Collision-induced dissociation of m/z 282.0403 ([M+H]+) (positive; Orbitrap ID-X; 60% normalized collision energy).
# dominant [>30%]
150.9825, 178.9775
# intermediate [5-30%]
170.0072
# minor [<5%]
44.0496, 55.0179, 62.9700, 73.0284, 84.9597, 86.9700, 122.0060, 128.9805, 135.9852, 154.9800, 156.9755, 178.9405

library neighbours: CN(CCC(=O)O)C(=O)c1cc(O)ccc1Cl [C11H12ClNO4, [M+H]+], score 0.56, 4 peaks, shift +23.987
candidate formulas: C16H11NS2 (-1.0 ppm), C10H10F3NO3S (-1.2 ppm), C8H5ClFN9 (-3.6 ppm); 18 CHNOPSFCl formulas within 5 ppm
formula: C10H10F3NO3S
fragments: 178.9775 C6H2F3OS+; 170.0072 C7H5FNOS+; 150.9825 C5H2F3S+
rdbe: 5
smiles: CN(CCC(=O)O)C(=O)c1ccsc1C(F)(F)F
